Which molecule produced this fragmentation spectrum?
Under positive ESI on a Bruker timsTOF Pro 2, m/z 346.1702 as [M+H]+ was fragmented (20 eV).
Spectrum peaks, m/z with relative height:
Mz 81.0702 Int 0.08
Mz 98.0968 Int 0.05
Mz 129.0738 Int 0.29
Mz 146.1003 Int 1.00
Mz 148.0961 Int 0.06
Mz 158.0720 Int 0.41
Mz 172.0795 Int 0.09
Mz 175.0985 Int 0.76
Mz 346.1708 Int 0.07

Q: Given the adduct [M+H]+, what is the neutral mass? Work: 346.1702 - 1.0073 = 345.1629 Da.
My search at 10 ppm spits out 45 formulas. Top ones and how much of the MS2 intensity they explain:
C14H24FN5O2S -1.6 ppm, 85%
C17H23N5OS +1.7 ppm, 98%
C16H27NO5S +5.6 ppm, 85%
In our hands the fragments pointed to C17H23N5OS: +1.7 ppm, RDBE 9.
Interpreting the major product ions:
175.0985 C9H11N4+, loss of C8H13NOS
172.0795 C8H14NOS+, loss of C9H10N4
158.0720 C9H8N3+, loss of C8H16N2OS
146.1003 C7H16NS+, loss of C10H8N4O
129.0738 C7H13S+, loss of C10H11N5O
98.0968 C6H12N+, loss of C11H12N4OS
81.0702 C6H9+, loss of C11H15N5OS
Likely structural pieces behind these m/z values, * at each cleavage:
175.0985 *NCc1cccc(-n2cncn2)c1
172.0795 *C(=O)NC1CCCCC1SC
158.0720 *Cc1cccc(-n2cncn2)c1
146.1003 *NC1CCCCC1SC
It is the C17H23N5OS compound drawn as CSC1CCCCC1NC(=O)NCc1cccc(-n2cncn2)c1.
